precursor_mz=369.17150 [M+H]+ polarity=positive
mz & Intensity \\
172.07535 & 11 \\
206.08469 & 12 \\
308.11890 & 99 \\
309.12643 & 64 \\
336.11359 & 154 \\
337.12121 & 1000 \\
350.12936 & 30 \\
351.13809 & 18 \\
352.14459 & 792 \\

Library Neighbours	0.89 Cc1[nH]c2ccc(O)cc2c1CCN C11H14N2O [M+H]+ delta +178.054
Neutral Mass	368.1637
Formula	C23H20N4O
Class	Organoheterocyclic compounds > Quinolines and derivatives > Quinoline carboxamides
Smiles	Cc1ccc(Nc2c(C(N)=O)cnc3cc(-c4ccncc4)ccc23)cc1C
Name	cFMS Receptor Inhibitor II
Instrument	Orbitrap ID-X
Collision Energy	60% (normalized)
